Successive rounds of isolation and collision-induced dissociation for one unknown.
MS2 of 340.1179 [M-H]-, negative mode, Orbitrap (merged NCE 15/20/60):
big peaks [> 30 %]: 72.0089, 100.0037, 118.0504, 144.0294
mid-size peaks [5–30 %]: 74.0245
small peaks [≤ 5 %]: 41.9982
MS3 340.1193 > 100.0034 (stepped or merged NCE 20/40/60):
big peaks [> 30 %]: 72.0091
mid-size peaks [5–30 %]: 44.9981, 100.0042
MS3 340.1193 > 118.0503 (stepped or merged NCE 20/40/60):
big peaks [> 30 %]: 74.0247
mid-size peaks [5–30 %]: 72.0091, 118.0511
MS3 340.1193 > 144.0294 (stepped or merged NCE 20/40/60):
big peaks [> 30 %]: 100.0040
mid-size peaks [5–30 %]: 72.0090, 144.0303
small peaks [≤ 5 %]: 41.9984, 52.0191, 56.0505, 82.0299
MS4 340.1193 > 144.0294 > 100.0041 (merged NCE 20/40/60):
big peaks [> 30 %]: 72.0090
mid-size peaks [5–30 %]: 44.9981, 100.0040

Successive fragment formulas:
C19H18NO5- -(C16H16O2)-> C3H2NO3-
C19H18NO5- -(C15H10O2)-> C4H8NO3-
C19H18NO5- -(C14H12O)-> C5H6NO4- -(C2H4O)-> C3H2NO3-
Question: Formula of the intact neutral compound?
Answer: C19H19NO5
Question: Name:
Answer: Fmoc-D-allo-Thr-OH
Question: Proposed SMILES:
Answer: CC(O)C(NC(=O)OCC1c2ccccc2-c2ccccc21)C(=O)O
